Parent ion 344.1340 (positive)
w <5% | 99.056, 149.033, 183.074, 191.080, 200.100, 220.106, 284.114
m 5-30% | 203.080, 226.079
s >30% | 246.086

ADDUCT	[M+H]+
FORMULA	C14H16F3N5O2
SMILES	Cc1cc(NC(=O)NCC2CCc3nc(C(F)(F)F)cn3C2)no1
INSTRUMENT	Bruker timsTOF Pro 2
COLLISION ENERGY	40 eV
